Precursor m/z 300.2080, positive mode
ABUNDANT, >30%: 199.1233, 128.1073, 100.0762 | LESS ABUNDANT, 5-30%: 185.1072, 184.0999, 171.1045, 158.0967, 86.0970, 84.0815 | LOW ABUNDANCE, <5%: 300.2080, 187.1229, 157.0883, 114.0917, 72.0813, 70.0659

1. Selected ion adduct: [M+H]+
2. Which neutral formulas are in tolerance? C15H26FN3O2 (-0.6 ppm), C10H27ClFN7 (+2.3 ppm), C18H25N3O (+3.2 ppm), C8H23F2N9O (+4.5 ppm); 11 CHNOPSFCl formulas within 10 ppm
3. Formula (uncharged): C18H25N3O
4. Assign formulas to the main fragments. 199.1233 C13H15N2+, 128.1073 C7H14NO+, 100.0762 C5H10NO+
5. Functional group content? tertiary amine; benzene ring; pyridine
6. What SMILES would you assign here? CCc1cc(NCCN2CCCOCC2)c2ccccc2n1
7. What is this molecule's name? 2-ethyl-N-[2-(1,4-oxazepan-4-yl)ethyl]quinolin-4-amine
8. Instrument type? Bruker timsTOF Pro 2
9. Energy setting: 40 eV
10. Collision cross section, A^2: 174.7
